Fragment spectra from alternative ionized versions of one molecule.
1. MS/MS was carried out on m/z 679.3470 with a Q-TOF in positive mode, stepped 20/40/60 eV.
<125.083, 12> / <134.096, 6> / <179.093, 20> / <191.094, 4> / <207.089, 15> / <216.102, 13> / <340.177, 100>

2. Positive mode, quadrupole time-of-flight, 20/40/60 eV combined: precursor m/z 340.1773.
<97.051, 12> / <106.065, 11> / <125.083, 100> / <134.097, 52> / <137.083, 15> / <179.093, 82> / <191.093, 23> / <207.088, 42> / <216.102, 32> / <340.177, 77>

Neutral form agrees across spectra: 339.1699 from 679.3470 as [2M+H]+; 339.1700 from 340.1773 as [M+H]+.
Formula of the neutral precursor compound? C18H21N5O2
What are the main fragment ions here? from the [2M+H]+ precursor, 340.177 C18H22N5O2+, 216.102 C13H14NO2+, 207.089 C9H11N4O2+, 179.093 C8H11N4O+, 125.083 C5H9N4+
Report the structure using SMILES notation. CCc1cccc(N2CC(C(=O)N3CCCn4ncnc43)CC2=O)c1
Proposed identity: 1-(3-ethylphenyl)-4-{4H,5H,6H,7H-[1,2,4]triazolo[1,5-a]pyrimidine-4-carbonyl}pyrrolidin-2-one
